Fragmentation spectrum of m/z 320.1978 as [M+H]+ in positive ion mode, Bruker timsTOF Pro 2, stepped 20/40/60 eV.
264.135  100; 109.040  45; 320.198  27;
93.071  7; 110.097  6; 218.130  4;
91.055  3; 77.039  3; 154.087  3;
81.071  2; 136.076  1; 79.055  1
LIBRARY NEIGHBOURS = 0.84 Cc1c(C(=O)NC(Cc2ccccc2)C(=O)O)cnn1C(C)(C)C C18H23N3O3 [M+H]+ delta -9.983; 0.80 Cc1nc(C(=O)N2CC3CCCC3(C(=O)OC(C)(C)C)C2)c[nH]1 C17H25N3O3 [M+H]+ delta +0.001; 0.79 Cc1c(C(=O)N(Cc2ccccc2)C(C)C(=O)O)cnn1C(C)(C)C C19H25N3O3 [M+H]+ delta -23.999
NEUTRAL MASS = 319.1896
FORMULA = C17H25N3O3
SMILES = Cn1nccc1C(=O)N1CC2CCCC2(C(=O)OC(C)(C)C)C1
